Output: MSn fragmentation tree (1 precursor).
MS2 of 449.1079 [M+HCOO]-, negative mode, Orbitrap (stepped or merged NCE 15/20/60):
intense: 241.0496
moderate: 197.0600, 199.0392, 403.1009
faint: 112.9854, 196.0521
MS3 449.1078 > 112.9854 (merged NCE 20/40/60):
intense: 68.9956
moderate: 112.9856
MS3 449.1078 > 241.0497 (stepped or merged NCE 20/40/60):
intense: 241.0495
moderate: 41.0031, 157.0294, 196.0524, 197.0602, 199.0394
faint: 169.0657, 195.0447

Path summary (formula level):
C21H21O11- -(C7H12O7)-> C14H9O4-
Formula	C20H20O9
Class	Phenylpropanoids and polyketides / 2-arylbenzofuran flavonoids
Np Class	Shikimates and Phenylpropanoids / Isoflavonoids
Smiles	OCC1OC(Oc2cc(O)cc(-c3cc4ccc(O)cc4o3)c2)C(O)C(O)C1O
Name	MMGP
